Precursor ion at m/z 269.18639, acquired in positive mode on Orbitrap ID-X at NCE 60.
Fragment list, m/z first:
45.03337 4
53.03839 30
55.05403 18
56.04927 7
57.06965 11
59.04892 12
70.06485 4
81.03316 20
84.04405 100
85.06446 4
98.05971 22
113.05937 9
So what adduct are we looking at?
[M+H]+
What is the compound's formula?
C14H24N2O3
Predicted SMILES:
COCC1(C(=O)NC2CC(=O)N(C(C)(C)C)C2)CC1
